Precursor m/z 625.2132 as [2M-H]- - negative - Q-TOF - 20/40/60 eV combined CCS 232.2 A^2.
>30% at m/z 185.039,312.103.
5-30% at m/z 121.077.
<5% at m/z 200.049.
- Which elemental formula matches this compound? C13H19N3O4S
- Give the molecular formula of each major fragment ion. 121.077 C7H9N2-
- Translate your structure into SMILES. CC1(C(=O)O)CCCN1S(=O)(=O)c1cnn(C2CCC2)c1
